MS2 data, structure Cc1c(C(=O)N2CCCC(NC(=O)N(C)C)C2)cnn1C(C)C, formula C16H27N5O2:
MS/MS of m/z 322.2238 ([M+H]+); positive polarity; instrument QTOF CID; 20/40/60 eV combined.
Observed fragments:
HIGH (above 30% of base peak): 109.041	151.087	277.167 | LOW (below 5%): 82.030	235.120	322.224
